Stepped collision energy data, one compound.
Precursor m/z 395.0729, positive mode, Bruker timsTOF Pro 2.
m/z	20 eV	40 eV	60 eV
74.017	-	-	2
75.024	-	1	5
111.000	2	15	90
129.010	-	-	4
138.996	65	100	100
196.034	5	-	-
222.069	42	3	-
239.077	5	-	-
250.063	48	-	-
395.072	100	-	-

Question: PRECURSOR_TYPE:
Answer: [M+H]+
Question: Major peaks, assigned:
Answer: 250.063 C13H13ClNO2+; 111.000 C6H4Cl+
Question: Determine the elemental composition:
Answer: C19H17Cl2FN2O2
Question: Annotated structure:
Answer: O=C(Nc1ccc(F)c(Cl)c1)C1CCN(C(=O)c2ccc(Cl)cc2)CC1
